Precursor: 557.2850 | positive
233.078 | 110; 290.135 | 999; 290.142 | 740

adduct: [2M+Na]+
neutral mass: 267.1471
formula: C14H21NO4
groups: ester; amide; furan
smiles: CCOC(=O)C(C)(C)N(C)C(=O)c1cc(C)oc1C
instrument: Bruker timsTOF Pro 2
collision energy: 20 eV
ccs: 233.7
